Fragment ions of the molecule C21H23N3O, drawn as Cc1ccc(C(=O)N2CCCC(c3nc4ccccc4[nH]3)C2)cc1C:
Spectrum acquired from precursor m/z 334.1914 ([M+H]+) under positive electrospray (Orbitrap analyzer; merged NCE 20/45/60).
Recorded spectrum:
79.054[2]
105.070[14]
123.080[6]
133.064[100]
185.107[13]
334.191[92]
